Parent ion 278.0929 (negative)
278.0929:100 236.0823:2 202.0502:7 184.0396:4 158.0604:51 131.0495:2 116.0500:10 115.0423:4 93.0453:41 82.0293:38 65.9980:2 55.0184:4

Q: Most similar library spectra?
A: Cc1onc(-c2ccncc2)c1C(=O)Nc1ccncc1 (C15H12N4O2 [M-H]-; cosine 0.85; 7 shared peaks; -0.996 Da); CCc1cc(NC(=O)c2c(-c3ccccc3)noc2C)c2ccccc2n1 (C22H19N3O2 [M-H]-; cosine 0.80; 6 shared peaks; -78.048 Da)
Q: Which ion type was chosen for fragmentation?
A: [M-H]-
Q: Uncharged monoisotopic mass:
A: 279.1008
Q: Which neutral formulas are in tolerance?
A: C11H14ClN7 (+0.9 ppm), C16H13N3O2 (-2.2 ppm), C11H13F4N3O (+2.5 ppm), C7H15FN7O2P (-2.5 ppm), C9H13N9S (-4.6 ppm); 12 CHNOPSFCl formulas within 5 ppm
Q: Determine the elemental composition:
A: C16H13N3O2
Q: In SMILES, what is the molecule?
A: Cc1onc(-c2ccccc2)c1C(=O)Nc1ccncc1
Q: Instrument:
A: Orbitrap ID-X
Q: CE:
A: merged NCE 20/30/60
